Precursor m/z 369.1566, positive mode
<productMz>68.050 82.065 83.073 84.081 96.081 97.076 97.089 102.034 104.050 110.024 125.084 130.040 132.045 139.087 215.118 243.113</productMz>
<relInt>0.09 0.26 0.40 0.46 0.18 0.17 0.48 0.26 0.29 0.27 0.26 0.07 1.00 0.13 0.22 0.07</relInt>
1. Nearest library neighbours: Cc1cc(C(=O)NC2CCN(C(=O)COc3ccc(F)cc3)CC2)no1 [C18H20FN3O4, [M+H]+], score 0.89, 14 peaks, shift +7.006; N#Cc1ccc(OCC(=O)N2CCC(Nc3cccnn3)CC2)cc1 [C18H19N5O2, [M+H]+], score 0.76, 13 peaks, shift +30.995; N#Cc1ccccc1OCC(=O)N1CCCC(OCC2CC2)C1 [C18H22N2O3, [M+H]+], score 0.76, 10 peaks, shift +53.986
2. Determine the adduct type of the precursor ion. [M+H]+
3. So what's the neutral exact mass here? 368.1485
4. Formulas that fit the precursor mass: C10H22FN8O4P (+2.1 ppm), C19H20N4O4 (+2.4 ppm), C11H22ClF5N6 (-5.8 ppm), C10H23F3N4O7 (-7.0 ppm); 82 CHNOPSFCl formulas within 10 ppm
5. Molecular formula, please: C19H20N4O4
6. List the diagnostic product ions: 84.081 = tetrahydropyridinium (piperidine type)
7. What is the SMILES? Cc1cc(C(=O)NC2CCN(C(=O)COc3ccc(C#N)cc3)CC2)no1
8. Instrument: Bruker timsTOF Pro 2
9. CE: 40 eV
10. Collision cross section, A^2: 194.3
